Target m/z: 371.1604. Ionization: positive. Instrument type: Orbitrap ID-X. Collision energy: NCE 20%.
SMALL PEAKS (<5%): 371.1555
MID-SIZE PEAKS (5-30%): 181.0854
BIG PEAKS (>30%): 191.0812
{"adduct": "[M+H]+", "candidate_formulas": "C20H22N2O5 (+0.7 ppm), C13H22N8O3S (-1.2 ppm), C21H23FN2OS (+4.4 ppm); 42 CHNOPSFCl formulas within 5 ppm", "formula": "C20H22N2O5", "fragments": "191.0812 C10H11N2O2+, 181.0854 C10H13O3+", "smiles": "COc1ccc(C(=O)CCNc2ccc3c(c2)OC(C)C(=O)N3)cc1OC", "name": "7-{[3-(3,4-dimethoxyphenyl)-3-oxopropyl]amino}-2-methyl-2H-1,4-benzoxazin-3(4H)-one"}
